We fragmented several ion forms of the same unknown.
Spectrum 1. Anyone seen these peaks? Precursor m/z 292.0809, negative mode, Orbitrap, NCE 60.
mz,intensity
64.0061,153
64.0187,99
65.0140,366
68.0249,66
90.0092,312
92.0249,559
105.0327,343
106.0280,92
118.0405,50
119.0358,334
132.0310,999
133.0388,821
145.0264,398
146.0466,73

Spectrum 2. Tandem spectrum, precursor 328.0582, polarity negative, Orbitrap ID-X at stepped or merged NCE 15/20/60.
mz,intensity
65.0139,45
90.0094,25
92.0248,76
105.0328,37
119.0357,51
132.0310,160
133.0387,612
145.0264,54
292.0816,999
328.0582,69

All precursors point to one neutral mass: 293.0882 from 292.0809 as [M-H]-; 293.0888 from 328.0582 as [M+Cl]-.
Formula	C13H10F3N5
Fragments	from the [M-H]- precursor, 146.0466 C6H4N5-, 145.0264 C7H4F3-, 133.0388 C5H3N5-, 132.0310 C5H2N5-, 119.0358 C5H3N4-
Smiles	FC(F)(F)c1cccc(CNc2ncnc3[nH]ncc23)c1
